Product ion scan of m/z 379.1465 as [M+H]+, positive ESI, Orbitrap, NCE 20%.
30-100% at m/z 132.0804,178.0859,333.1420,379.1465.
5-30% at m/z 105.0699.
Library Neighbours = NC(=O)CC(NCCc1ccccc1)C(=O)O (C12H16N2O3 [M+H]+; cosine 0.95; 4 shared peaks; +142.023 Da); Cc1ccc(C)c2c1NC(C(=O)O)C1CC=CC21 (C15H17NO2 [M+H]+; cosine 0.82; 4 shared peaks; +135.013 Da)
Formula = C19H20F2N2O4
Neutral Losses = CH2O2 (formic acid (or H2O + CO)) to 333.1420
Rdbe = 10
Smiles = OC(=O)C(CC(=O)Nc1ccc(OC(F)F)cc1)NCCc1ccccc1
